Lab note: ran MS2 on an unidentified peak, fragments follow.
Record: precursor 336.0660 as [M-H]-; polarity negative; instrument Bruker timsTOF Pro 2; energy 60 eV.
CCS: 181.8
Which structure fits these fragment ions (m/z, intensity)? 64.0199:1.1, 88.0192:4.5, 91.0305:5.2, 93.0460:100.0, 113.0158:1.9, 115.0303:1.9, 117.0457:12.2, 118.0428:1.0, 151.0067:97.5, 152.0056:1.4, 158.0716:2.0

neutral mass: 337.0730
precursor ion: C17H11ClN5O-
fragments: 151.0067 C7H4ClN2-, 117.0457 C7H5N2-, 93.0460 C5H5N2-
formula: C17H12ClN5O
rdbe: 14
groups: amide, nitrile, benzene ring, pyridine, pyrazole, aryl chloride
smiles: c1(C#N)cc(NC(=O)c2cnn(-c3ccccn3)c2C)ccc1Cl
